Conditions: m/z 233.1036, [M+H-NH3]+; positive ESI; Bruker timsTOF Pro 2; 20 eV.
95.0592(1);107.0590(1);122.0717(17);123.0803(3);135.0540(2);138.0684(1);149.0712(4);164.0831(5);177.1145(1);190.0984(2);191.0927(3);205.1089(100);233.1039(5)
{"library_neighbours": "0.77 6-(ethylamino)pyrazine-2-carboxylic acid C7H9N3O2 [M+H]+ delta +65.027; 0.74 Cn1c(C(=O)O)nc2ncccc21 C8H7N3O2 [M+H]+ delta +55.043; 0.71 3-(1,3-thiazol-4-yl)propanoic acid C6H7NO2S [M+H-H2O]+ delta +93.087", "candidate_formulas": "C11H15N5O2 (+1.2 ppm), C8H16FN5O3 (-3.4 ppm), C9H20N3O3P (-5.4 ppm), C10H20ClN3O2 (-6.1 ppm); 8 CHNOPSFCl formulas within 10 ppm", "formula": "C11H15N5O2", "neutral_losses": "CO (carbon monoxide) to 205.1089", "rdbe": "7", "smiles": "CNc1nc(C)cc(C(=O)NC2(C(N)=O)CC2)n1"}
